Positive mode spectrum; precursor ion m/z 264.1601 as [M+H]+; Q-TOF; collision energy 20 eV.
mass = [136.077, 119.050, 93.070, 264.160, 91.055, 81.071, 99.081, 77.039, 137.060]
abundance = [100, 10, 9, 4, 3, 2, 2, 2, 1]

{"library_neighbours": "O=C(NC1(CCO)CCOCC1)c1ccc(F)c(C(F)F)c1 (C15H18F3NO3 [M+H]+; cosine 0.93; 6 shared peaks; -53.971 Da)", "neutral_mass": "263.1521", "formula": "C15H21NO3", "fragments": "136.077 C8H10NO+, 119.050 C8H7O+, 93.070 C7H9+", "smiles": "Cc1ccc(C(=O)NC2(CCO)CCOCC2)cc1"}
